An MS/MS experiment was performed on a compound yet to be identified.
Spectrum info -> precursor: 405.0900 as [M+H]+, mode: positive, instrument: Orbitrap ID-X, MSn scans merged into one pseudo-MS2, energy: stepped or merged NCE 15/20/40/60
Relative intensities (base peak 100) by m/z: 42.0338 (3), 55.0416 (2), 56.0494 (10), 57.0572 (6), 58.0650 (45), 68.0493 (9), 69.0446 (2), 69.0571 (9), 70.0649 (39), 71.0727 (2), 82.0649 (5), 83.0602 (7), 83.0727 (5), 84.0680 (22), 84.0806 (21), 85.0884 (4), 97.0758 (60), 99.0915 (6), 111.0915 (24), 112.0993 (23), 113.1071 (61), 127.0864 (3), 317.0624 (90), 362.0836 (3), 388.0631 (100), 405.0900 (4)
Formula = C14H20N4O6S2
Smiles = COC(=O)c1csc(S(=O)(=O)N2CCN(C(C)C(=O)NC(N)=O)CC2)c1
